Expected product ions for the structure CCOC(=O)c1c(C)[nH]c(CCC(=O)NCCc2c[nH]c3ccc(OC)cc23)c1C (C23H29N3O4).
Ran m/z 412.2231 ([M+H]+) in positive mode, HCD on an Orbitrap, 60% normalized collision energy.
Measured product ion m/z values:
55.0176 [6] [C3H3O+] / 108.0803 [7] [C7H10N+] / 134.0596 [100] [C8H8NO+] / 143.0725 [5] [C10H9N+] / 148.0753 [7] [C9H10NO+] / 150.0910 [9] [C9H12NO+] / 152.0702 [55] [C8H10NO2+] / 159.0675 [16] [C10H9NO+] / 174.0910 [52] [C11H12NO+] / 176.0703 [54] [C10H10NO2+] / 180.1017 [36] [C10H14NO2+]
